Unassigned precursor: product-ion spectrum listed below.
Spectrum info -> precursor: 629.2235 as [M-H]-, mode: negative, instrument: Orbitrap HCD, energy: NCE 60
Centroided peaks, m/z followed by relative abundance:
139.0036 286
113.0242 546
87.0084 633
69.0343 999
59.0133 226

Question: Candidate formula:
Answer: C32H38O13
Question: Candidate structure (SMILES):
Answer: CC=C1C(OC2OC(CO)C(O)C(O)C2O)OC=C(C(=O)OCCc2ccc(O)cc2)C1CC(=O)OCCc1ccc(O)cc1
